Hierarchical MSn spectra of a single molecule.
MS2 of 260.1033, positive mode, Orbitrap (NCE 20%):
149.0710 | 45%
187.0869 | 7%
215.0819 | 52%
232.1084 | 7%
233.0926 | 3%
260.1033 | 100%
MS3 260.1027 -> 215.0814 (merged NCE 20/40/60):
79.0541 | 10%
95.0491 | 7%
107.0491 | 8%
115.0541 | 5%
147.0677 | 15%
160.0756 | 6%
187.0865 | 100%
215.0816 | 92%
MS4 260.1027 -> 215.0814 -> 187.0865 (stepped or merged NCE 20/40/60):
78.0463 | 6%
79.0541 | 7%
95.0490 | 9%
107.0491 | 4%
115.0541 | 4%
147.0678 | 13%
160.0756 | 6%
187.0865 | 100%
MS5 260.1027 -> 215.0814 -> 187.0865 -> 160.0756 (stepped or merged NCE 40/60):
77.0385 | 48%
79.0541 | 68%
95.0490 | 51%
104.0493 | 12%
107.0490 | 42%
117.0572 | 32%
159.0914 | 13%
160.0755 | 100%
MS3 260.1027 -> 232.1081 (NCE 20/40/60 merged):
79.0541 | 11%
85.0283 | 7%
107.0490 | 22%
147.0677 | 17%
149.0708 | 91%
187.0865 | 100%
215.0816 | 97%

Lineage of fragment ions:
C13H14N3O3+ -(CH3NO)-> C12H11N2O2+ -(CO)-> C11H11N2O+ -(CHN)-> C10H10NO+
C13H14N3O3+ -(CO)-> C12H14N3O2+
Precursor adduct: [M+H]+. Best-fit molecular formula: C13H13N3O3. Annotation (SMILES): Cc1ccc2oc(NC3CCC(=O)NC3=O)nc2c1.
